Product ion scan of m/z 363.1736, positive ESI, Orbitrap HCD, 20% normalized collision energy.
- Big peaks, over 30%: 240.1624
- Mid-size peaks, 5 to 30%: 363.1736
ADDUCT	[M+H]+
FORMULA	C19H26N2O3S
NAME	TMB-PS
SMILES	Cc1cc(-c2cc(C)c(NCCCS(=O)(=O)O)c(C)c2)cc(C)c1N
